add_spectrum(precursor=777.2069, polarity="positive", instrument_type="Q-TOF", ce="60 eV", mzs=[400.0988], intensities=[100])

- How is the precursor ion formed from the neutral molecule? [2M+Na]+
- what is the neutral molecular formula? C19H20FNO4S
